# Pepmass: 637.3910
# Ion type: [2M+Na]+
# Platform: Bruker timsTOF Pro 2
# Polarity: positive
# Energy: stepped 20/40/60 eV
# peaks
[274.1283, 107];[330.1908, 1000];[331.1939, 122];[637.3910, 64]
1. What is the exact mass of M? 307.2008
2. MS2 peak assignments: 330.1908 C15H25N5NaO2+, 274.1283 C11H17N5NaO2+
3. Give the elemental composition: C15H25N5O2
4. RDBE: 6
5. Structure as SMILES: CN1CCC2OCCN(C(=O)c3ncn(C(C)(C)C)n3)C2C1
